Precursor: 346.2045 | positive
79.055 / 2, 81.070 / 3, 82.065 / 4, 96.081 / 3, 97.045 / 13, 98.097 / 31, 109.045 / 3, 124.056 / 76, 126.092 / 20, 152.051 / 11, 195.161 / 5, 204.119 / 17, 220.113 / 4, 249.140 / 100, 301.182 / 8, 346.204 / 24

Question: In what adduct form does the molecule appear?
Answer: [M+H]+
Question: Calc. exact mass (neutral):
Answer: 345.1965
Question: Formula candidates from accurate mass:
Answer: C18H24FN5O (+2.1 ppm), C18H32FNS2 (+3.5 ppm), C18H27N5S (-4.3 ppm), C15H30F3NO2S (+6.6 ppm), C18H29F2NOS (+9.9 ppm); 27 CHNOPSFCl formulas within 10 ppm
Question: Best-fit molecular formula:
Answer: C18H24FN5O
Question: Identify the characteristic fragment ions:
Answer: 109.045 = fluorobenzyl
Question: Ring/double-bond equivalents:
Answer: 9
Question: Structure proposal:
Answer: c1(F)ccc(C(C(N)=O)N2CCCCC2Cn2nc(C)nc2C)cc1
Question: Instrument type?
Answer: Bruker timsTOF Pro 2
Question: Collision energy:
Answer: stepped 20/40/60 eV
Question: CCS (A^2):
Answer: 178.7
